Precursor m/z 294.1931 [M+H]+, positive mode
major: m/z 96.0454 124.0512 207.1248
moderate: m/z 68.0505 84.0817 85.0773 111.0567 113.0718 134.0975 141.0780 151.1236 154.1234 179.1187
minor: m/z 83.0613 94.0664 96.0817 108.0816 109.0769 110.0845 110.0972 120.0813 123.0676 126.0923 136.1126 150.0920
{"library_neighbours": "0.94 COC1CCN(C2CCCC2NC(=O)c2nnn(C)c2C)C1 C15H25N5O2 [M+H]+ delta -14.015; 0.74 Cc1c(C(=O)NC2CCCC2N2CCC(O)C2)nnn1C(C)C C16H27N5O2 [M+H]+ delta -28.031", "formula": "C14H23N5O2", "smiles": "Cc1c(C(=O)NC2CCCC2N2CCC(O)C2)nnn1C", "instrument": "Bruker timsTOF Pro 2", "collision_energy": "40 eV", "ccs": "171.3"}
